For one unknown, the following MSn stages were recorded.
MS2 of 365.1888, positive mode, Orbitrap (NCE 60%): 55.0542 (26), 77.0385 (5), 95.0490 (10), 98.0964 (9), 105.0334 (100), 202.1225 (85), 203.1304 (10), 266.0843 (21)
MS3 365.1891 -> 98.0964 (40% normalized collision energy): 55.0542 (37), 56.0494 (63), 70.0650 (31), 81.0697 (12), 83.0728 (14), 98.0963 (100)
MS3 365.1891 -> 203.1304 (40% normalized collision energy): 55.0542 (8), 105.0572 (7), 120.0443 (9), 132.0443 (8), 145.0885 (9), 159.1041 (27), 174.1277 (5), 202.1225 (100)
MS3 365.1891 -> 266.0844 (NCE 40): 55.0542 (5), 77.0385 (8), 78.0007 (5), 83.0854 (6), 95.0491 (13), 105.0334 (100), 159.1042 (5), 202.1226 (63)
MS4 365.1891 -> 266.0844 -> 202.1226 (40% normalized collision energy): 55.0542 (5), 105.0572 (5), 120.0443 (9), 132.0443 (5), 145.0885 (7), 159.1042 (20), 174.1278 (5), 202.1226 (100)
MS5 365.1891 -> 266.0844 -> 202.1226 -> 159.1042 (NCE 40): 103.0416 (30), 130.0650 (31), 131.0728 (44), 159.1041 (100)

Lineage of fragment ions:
C19H29N2O3S+ -(C13H17NO3S)-> C6H12N+
C19H29N2O3S+ -(C6H12NO2S)-> C13H17NO+
C19H29N2O3S+ -(C6H13N)-> C13H16NO3S+ -(O2S)-> C13H16NO+ -(C2H3O)-> C11H13N+
ADDUCT: [M+H]+
FORMULA: C19H28N2O3S
CLASS: Benzene and substituted derivatives / Benzoyl derivatives
NAME: [4-(2-Methyl-piperidine-1-sulfonyl)-phenyl]-(2-methyl-piperidin-1-yl)-methanone
SMILES: CC1CCCCN1C(=O)c1ccc(S(=O)(=O)N2CCCCC2C)cc1
